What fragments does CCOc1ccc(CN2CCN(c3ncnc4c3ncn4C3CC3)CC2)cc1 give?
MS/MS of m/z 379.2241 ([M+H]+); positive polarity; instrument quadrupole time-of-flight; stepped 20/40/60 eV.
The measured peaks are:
# M/Z	norm. int.
77.0393	0.07
107.0497	1.00
135.0810	0.83
243.1359	0.03
379.2247	0.08
